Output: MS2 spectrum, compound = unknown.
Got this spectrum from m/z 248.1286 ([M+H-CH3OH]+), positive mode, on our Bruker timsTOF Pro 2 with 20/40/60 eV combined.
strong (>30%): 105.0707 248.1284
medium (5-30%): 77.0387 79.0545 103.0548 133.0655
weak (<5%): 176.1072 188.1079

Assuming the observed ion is [M+H-CH3OH]+, M is 248.1286 + 31.0189 = 279.1475 Da.
Within 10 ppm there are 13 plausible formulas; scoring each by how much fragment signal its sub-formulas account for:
C15H21NO4 +1.7 ppm, 100%
C9H22N5O3P +5.4 ppm, 92%
C13H18FN5O -7.2 ppm, 100%
C8H18FN7O3 +7.2 ppm, 100%
Tie-break: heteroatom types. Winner C15H21NO4 (+1.7 ppm, RDBE 6); runner-up C13H18FN5O needs more element kinds.
Fragment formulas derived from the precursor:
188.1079 C12H14NO+, loss of acetic acid (C2H4O2)
176.1072 C11H14NO+, loss of C3H4O2
133.0655 C9H9O+, loss of C5H9NO2
105.0707 C8H9+, loss of C6H9NO3
103.0548 C8H7+, loss of C6H11NO3
77.0387 C6H5+, loss of C8H13NO3; phenyl
Substructures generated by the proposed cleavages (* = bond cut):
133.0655 *C(=O)c1cc(C)cc(C)c1
105.0707 *c1cc(C)cc(C)c1
103.0548 *c1cc(C)cc(C)c1
The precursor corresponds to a C15H21NO4 species with structure COCCN(CCC(=O)O)C(=O)c1cc(C)cc(C)c1.
